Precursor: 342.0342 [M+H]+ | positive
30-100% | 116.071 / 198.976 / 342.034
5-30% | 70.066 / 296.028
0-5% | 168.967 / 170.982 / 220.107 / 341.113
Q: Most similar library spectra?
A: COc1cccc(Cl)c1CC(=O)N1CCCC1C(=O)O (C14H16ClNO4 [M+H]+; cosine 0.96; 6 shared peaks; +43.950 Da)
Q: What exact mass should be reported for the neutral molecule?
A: 341.0263
Q: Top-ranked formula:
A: C14H16BrNO4
Q: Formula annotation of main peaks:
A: 296.028 C13H15BrNO2+, 198.976 C8H8BrO+, 116.071 C5H10NO2+
Q: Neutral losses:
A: CH2O2 (formic acid (or H2O + CO)) to 296.028
Q: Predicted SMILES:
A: COc1ccc(Br)cc1CC(=O)N1CCCC1C(=O)O
Q: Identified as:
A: (2R)-1-[2-(5-bromo-2-methoxyphenyl)acetyl]pyrrolidine-2-carboxylic acid
Q: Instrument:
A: Bruker timsTOF Pro 2
Q: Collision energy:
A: 20 eV
Q: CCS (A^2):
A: 167.6
